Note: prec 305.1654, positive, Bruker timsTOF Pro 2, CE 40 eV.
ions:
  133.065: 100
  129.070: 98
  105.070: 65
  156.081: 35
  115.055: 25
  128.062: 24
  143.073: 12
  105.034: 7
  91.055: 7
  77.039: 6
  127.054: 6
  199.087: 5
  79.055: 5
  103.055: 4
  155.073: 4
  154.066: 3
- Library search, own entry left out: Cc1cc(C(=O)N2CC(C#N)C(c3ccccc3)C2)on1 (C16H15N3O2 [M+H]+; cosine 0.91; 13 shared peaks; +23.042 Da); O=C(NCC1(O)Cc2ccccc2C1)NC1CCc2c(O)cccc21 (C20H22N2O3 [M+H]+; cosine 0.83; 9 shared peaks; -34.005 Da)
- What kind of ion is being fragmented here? [M+H]+
- Possible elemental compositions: C20H20N2O (+1.8 ppm), C15H20F4N2 (+6.1 ppm), C13H17FN8 (+6.9 ppm), C9H22F2N4O5 (+7.6 ppm); 26 CHNOPSFCl formulas within 10 ppm
- Assigned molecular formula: C20H20N2O
- Exercise: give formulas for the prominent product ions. 133.065 C9H9O+; 129.070 C10H9+; 105.070 C8H9+
- Best-matching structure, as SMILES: Cc1cccc(C(=O)N2CC(C#N)C(c3ccccc3)C2)c1C
